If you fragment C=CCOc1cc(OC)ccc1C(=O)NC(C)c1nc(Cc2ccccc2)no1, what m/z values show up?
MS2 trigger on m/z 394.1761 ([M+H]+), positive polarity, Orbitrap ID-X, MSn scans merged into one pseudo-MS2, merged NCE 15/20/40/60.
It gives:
s, 30-100% | 163.0754 [C10H11O2+] 191.0704 [C11H11O3+]
m, 5-30% | 41.0387 [C3H5+] 95.0491 [C6H7O+] 103.0542 [C8H7+] 105.0699 [C8H9+] 135.0805 [C9H11O+] 181.0497
